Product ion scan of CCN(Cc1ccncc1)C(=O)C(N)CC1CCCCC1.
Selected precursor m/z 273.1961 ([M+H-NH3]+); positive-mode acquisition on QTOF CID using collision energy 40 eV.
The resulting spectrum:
S over 30%: 92.0490 [C6H6N+], 93.0575 [C6H7N+]. M 5 to 30%: 137.1070 [C8H13N2+].
